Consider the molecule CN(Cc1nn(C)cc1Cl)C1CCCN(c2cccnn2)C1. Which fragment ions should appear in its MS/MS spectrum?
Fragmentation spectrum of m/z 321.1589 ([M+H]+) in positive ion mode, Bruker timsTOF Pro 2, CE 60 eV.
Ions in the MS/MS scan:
ProductMz = 79.0297, 80.0499, 81.0452, 82.0657, 93.0454, 94.0530, 96.0560, 107.0608, 108.0562, 117.0450, 120.0561, 129.0218, 132.0562, 133.0651, 134.0716, 162.1028
Relative = 0.07, 0.10, 0.22, 0.04, 0.09, 0.11, 0.08, 0.21, 0.83, 0.04, 0.84, 0.24, 0.04, 0.15, 1.00, 0.90
